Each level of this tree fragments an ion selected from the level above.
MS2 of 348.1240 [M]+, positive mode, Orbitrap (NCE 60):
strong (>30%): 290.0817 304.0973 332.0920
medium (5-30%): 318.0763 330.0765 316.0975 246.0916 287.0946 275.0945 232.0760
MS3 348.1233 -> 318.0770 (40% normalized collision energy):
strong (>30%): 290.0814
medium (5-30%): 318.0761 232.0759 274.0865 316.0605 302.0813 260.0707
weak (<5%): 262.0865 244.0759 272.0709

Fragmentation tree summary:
C21H18NO4+ -(C2H6)-> C19H12NO4+
{"formula": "C21H18NO4+", "smiles": "COc1c(OC)ccc2c1c[n+](C)c1c3cc4c(cc3ccc21)OCO4", "name": "chelerythrine"}
